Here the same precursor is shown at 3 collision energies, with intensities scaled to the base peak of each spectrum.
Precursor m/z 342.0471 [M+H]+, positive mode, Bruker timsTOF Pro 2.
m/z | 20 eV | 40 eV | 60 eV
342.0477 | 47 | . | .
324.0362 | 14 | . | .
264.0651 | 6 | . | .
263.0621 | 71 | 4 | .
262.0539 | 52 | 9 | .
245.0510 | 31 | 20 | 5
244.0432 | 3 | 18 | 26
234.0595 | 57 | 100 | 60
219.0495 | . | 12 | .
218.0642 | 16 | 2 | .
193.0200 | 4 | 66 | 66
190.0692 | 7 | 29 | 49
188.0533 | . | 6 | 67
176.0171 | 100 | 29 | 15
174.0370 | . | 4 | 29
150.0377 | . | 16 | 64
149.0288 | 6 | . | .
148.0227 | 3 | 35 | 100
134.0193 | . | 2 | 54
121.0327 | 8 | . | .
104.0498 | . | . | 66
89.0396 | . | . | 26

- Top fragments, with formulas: 324.0362 C14H14NO4S2+; 263.0621 C13H13NO3S+; 262.0539 C13H12NO3S+; 234.0595 C12H12NO2S+; 218.0642 C12H12NOS+; 193.0200 C9H7NO2S+; 176.0171 C9H6NOS+; 150.0377 C8H8NS+
- Composition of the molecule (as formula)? C14H15NO5S2
- What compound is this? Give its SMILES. CC(C)(C(=O)Nc1ccc2sc(C(=O)O)cc2c1)S(C)(=O)=O
